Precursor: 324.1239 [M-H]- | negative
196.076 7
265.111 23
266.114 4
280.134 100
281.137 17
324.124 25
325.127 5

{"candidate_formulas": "C19H19NO4 (-0.7 ppm), C14H20ClN5O2 (+1.9 ppm), C13H20N5O3P (+2.5 ppm), C12H24FN3O2S2 (+5.5 ppm), C17H24FNS2 (-6.9 ppm); 45 CHNOPSFCl formulas within 10 ppm", "formula": "C19H19NO4", "fragments": "280.134 C18H18NO2-; 265.111 C17H15NO2-; 196.076 C13H10NO-", "groups": "carboxylic acid, amide, methoxy, benzene ring", "smiles": "COc1ccc(-c2ccc(CNC(=O)C3(C(=O)O)CC3)cc2)cc1", "name": "1-[({4'-methoxy-[1,1'-biphenyl]-4-yl}methyl)carbamoyl]cyclopropane-1-carboxylic acid", "instrument": "Bruker timsTOF Pro 2", "collision_energy": "20 eV", "ccs": "205.3"}
